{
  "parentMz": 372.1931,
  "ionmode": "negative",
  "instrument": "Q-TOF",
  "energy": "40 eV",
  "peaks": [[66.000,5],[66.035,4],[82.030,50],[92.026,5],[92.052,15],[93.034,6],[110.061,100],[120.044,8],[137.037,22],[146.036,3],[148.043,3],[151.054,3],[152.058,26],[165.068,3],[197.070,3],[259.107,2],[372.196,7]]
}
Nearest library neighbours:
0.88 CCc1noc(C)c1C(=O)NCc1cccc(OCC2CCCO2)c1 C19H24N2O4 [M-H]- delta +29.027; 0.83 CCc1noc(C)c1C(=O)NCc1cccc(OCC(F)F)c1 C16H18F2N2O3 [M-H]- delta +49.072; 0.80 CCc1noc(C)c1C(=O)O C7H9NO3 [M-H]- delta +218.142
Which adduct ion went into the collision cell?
[M-H]-
Q: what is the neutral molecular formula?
C20H27N3O4
Total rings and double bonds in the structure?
9
Structure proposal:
CCc1noc(C)c1C(=O)NCc1cccc(OCCN2CCOCC2)c1
